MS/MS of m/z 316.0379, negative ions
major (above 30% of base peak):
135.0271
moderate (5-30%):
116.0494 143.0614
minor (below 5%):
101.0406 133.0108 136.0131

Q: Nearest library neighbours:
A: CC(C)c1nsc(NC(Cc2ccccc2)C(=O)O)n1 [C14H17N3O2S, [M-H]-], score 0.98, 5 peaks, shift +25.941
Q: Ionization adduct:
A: [M-H]-
Q: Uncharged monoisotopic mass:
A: 317.0446
Q: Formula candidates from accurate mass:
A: C12H10F3N3O2S (+1.9 ppm), C9H9ClFN7O3 (+3.9 ppm), C9H11N5O6S (+6.9 ppm); 73 CHNOPSFCl formulas within 10 ppm
Q: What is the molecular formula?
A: C12H10F3N3O2S
Q: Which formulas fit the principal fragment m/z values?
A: 116.0494 C8H6N-
Q: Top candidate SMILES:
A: O=C(O)C(Cc1ccccc1)Nc1nc(C(F)(F)F)ns1
Q: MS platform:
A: Bruker timsTOF Pro 2
Q: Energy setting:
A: 60 eV
Q: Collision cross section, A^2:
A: 162.8
